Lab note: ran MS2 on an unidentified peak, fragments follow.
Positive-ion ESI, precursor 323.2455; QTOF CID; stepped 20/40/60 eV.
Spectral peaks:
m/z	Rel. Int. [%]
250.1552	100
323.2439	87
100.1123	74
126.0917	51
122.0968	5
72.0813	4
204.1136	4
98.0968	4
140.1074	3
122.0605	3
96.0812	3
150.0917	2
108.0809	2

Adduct [M+H]+ -> M = 323.2455 - 1.0073 = 322.2382 Da
A 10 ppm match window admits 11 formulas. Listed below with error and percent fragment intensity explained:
C17H30N4O2 +4.2 ppm, 97%
C12H31ClN8 +6.8 ppm, 73%
C10H27FN10O +9.0 ppm, 55%
The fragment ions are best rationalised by C17H30N4O2 (delta +4.2 ppm, RDBE 5).
Reading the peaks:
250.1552 C13H20N3O2+, loss of diethylamine (C4H11N)
204.1136 C11H14N3O+, loss of C6H17NO
126.0917 C7H12NO+, loss of C10H19N3O
122.0968 C8H12N+, loss of C9H19N3O2
100.1123 C6H14N+, loss of C11H17N3O2
98.0968 C6H12N+, loss of C11H19N3O2
72.0813 C4H10N+, loss of C13H21N3O2
Each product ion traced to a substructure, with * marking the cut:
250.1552 *CCN1CCCC(O)(Cc2nc(C3CC3)no2)C1
204.1136 *N1CCCC(*)(Cc2nc(C3CC3)no2)C1
100.1123 *CCN(CC)CC
98.0968 *CCN(CC)CC
Compound: 3-[(3-cyclopropyl-1,2,4-oxadiazol-5-yl)methyl]-1-[2-(diethylamino)ethyl]piperidin-3-ol. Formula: C17H30N4O2. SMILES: CCN(CC)CCN1CCCC(O)(Cc2nc(C3CC3)no2)C1.
A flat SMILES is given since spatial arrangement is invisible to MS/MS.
